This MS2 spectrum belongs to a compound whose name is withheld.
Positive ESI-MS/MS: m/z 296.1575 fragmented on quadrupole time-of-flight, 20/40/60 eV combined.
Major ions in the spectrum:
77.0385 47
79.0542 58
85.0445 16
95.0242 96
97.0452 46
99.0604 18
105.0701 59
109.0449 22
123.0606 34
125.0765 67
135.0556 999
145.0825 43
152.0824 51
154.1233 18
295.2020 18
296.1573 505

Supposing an [M+H-CH3OH]+ ion, M works out to 296.1575 + 31.0189 = 327.1764 Da.
Only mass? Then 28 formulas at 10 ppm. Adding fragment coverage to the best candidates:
C11H21N9O3 -0.9 ppm, 86%
C16H23F2N3O2 +1.8 ppm, 98%
C15H25N3O5 -9.1 ppm, 83%
m/z 97.0452 fits C16H23F2N3O2 (as C6H6F+) and rules out C11H21N9O3.
Looks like C16H23F2N3O2 is the answer: fragments fit, +1.8 ppm, RDBE 6.
Proposed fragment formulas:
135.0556 C7H7N2O+, loss of C8H13F2N
125.0765 C8H10F+, loss of C7H10FN3O
105.0701 C8H9+, loss of C7H11F2N3O
95.0242 C4H3N2O+, loss of C11H17F2N
79.0542 C6H7+, loss of C9H13F2N3O
Observed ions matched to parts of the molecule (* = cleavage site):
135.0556 *C(=O)c1cnn(C2CC2)c1
95.0242 *C(=O)c1cnn(*)c1
Solution: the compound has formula C16H23F2N3O2 and SMILES n1(C2CC2)cc(C(=O)NCC2(OC)CCC(C(F)F)CC2)cn1.
